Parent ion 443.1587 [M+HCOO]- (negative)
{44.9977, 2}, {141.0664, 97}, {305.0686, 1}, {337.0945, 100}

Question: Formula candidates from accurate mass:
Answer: C18H27N2O6P (-0.4 ppm), C13H19F5N8O (+0.8 ppm), C19H27ClN2O5 (-0.9 ppm); 61 CHNOPSFCl formulas within 5 ppm
Question: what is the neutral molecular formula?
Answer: C19H27ClN2O5
Question: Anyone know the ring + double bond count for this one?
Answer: 7
Question: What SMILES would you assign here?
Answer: COC(=O)CC(NC(=O)C(NC(=O)OC(C)C)C(C)C)c1ccc(Cl)cc1
Question: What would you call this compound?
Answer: (S,S)-Valifenalate
Question: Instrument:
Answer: Orbitrap ID-X
Question: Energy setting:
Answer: NCE 20
